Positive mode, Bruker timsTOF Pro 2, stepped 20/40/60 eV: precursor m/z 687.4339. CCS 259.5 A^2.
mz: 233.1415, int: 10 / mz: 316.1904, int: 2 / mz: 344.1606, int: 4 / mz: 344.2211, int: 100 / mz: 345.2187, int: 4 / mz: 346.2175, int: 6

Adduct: [2M+H]+. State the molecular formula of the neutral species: C17H25N7O. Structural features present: amide; secondary amine; pyrrolidine; pyrazole; pyrimidine. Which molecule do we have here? N,4,5-trimethyl-6-[(3R)-3-{[(1-methyl-1H-pyrazol-3-yl)methyl]amino}pyrrolidin-1-yl]pyrimidine-2-carboxamide. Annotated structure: CNC(=O)c1nc(C)c(C)c(N2CCC(NCc3ccn(C)n3)C2)n1.
